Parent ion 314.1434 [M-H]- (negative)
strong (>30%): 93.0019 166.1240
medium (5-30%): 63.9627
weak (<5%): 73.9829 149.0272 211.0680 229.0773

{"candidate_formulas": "C15H25NO4S (+0.8 ppm), C12H24ClF2N3O2 (-5.8 ppm), C11H25NO9 (-7.2 ppm); 32 CHNOPSFCl formulas within 10 ppm", "formula": "C15H25NO4S", "smiles": "C1(S(=O)(=O)C(C)C(=O)NCC2(C3CC3)CC2)CCOCC1", "name": "N-({[1,1'-bi(cyclopropane)]-1-yl}methyl)-2-(oxane-4-sulfonyl)propanamide", "instrument": "Bruker timsTOF Pro 2", "collision_energy": "40 eV", "ccs": "177.0"}
